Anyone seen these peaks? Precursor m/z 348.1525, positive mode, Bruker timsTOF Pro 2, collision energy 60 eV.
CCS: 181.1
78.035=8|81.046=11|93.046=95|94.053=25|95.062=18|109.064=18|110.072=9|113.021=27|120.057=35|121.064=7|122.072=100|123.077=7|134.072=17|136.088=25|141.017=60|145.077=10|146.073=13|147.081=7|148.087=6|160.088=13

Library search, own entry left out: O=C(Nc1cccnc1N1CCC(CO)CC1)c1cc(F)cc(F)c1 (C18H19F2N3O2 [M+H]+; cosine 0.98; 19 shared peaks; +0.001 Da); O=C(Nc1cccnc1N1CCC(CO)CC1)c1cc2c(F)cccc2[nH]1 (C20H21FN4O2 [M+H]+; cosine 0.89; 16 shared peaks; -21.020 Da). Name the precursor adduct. [M+H]+. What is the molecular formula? C18H19F2N3O2. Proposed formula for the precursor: C18H20F2N3O2+. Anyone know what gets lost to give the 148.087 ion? C10H10F2O2. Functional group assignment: amide; alcohol; benzene ring; pyridine; piperidine; aryl fluoride. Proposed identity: 2,5-difluoro-N-{2-[4-(hydroxymethyl)piperidin-1-yl]pyridin-3-yl}benzamide. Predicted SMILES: O=C(Nc1cccnc1N1CCC(CO)CC1)c1cc(F)ccc1F.
